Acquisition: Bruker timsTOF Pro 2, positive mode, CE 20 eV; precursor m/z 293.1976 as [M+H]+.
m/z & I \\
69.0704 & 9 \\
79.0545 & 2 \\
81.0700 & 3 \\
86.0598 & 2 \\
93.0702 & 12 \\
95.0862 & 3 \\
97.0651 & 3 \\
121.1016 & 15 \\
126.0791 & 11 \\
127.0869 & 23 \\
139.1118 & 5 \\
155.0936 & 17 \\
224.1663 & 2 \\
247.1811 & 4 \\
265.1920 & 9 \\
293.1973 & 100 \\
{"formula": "C15H24N4O2", "smiles": "CC1(C)CC2(CO1)CC(NC1COCC1n1ccnn1)C2"}
